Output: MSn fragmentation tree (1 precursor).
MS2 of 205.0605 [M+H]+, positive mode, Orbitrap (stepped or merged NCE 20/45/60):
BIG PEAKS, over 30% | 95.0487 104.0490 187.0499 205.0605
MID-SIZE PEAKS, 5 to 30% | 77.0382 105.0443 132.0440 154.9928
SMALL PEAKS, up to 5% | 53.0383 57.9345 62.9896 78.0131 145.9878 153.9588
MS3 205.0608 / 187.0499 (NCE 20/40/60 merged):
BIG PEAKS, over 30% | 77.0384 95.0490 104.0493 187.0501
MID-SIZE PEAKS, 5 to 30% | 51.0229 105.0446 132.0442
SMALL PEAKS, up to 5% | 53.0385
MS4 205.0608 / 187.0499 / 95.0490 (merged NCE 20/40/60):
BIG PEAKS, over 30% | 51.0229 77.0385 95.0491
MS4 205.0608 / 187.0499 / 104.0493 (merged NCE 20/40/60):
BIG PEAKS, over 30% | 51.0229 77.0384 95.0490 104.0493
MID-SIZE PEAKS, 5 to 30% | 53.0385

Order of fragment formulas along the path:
C10H9N2O3+, minus H2O gives C10H7N2O2+
Formula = C10H8N2O3
Smiles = O=C(O)c1nn(-c2ccccc2)cc1O
Name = 4-hydroxy-1-phenyl-1H-pyrazole-3-carboxylic acid
